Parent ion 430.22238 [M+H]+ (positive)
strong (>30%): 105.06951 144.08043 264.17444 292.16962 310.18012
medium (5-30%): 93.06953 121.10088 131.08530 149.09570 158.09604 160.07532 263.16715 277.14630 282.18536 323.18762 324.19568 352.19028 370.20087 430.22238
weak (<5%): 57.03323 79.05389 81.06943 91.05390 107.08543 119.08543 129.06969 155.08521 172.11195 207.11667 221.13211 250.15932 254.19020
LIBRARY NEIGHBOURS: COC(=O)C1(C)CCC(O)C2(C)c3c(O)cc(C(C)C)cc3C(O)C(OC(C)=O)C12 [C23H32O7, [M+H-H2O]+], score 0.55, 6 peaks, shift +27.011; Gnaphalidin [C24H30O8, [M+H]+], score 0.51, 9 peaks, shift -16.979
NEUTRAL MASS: 429.2151
FORMULA: C24H31NO6
FRAGMENTS: 310.18012 C20H24NO2+; 292.16962 C20H22NO+; 264.17444 C19H22N+
CLASS: Lipids and lipid-like molecules / Prenol lipids
NAME: Guan-fu base A
SMILES: C=C1CC23CC4C5C6(C)CC(OC(C)=O)CC57C2C(O)C1C(OC(C)=O)C3(O)C7N4C6
INSTRUMENT: Orbitrap ID-X
COLLISION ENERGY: NCE 60
